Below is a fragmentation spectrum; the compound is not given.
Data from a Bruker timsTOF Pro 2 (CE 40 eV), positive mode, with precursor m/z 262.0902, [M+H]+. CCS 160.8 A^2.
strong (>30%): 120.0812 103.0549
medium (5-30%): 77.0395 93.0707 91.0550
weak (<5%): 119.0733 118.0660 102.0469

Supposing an [M+H]+ ion, M works out to 262.0902 - 1.0073 = 261.0829 Da.
We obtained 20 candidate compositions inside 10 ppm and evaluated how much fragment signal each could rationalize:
C12H9F2N5 +1.2 ppm, 100%
C14H15NO2S +2.2 ppm, 100%
C9H10F3N5O -3.1 ppm, 100%
C9H16ClN5S +5.5 ppm, 100%
NOTE: C14H15NO2S and C12H9F2N5 tie on coverage -> reporting C14H15NO2S (+2.2 ppm, RDBE 8)
Fragment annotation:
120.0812 C8H10N+, loss of C6H6O2S
103.0549 C8H7+, loss of C6H9NO2S
93.0707 C7H9+, loss of C7H7NO2S
91.0550 C7H7+, loss of C7H9NO2S; benzyl/tropylium
77.0395 C6H5+, loss of C8H11NO2S; phenyl
Candidate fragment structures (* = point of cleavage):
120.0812 *C(CN)c1ccccc1
103.0549 *CC(*)c1ccccc1
93.0707 *C(*)c1ccccc1
91.0550 *C(*)c1ccccc1
Pretty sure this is 2-(benzenesulfonyl)-2-phenylethan-1-amine, C14H15NO2S, SMILES NCC(c1ccccc1)S(=O)(=O)c1ccccc1.
WARNING: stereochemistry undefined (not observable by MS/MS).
